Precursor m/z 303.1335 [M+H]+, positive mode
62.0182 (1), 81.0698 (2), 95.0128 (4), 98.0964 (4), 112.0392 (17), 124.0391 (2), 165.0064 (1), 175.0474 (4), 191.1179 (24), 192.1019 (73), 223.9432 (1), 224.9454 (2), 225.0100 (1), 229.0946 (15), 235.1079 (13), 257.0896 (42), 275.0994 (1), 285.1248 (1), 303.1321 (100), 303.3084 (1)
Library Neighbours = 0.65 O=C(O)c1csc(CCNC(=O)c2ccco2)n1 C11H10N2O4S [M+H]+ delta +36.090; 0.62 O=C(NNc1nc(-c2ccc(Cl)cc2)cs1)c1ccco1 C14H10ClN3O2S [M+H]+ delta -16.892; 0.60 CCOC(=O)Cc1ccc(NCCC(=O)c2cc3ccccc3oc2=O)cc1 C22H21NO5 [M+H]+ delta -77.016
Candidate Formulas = C16H18N2O4 (-1.4 ppm), C10H19N6O3P (+2.0 ppm), C16H24ClFS (-3.0 ppm); 19 CHNOPSFCl formulas within 5 ppm
Formula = C16H18N2O4
Name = N-[2-(2-furoylamino)cyclohexyl]-2-furamide
Smiles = o1cccc1C(=O)NC1CCCCC1NC(=O)c1ccco1
Instrument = Orbitrap ID-X
Collision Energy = 20% (normalized)
